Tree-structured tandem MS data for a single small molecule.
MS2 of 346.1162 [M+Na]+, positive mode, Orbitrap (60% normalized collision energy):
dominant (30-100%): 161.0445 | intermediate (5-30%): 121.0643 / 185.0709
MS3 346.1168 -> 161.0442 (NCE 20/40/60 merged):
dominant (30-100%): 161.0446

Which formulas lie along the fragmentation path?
C18H17N3NaO3+ -(C11H9N2O)-> C7H8NNaO2+
Composition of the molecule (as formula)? C18H17N3O3. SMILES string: Cc1cc(=O)c(OCC(=O)Nc2cccc3cccnc23)cn1C.
